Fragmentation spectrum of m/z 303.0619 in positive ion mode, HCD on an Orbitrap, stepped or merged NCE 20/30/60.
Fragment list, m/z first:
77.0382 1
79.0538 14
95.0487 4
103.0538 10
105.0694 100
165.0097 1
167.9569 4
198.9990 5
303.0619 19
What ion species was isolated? [M+H]+. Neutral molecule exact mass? 302.0548. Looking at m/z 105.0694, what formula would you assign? C8H9+. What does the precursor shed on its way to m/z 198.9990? C8H8. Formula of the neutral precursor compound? C15H14N2OS2. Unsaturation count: 10. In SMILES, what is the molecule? Cn1c(SCCc2ccccc2)nc2ccsc2c1=O.
